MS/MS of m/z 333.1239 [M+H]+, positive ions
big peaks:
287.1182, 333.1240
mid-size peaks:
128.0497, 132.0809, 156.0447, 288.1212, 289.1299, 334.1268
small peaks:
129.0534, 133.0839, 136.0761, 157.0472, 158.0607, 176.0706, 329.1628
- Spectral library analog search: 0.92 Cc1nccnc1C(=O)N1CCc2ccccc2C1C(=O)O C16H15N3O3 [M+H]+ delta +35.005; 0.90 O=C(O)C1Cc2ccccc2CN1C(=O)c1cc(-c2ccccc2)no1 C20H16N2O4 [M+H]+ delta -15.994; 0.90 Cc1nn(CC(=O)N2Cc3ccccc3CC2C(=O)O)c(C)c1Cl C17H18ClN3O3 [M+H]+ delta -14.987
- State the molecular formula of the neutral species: C20H16N2O3
- Which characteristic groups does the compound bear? carboxylic acid; amide; benzene ring; pyridine
- Which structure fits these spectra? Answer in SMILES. O=C(O)C1c2ccccc2CCN1C(=O)c1ccc2ccccc2n1
- What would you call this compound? 2-(quinoline-2-carbonyl)-1,2,3,4-tetrahydroisoquinoline-1-carboxylic acid
- Instrument: Bruker timsTOF Pro 2
- Which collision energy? 20 eV
- CCS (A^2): 175.9
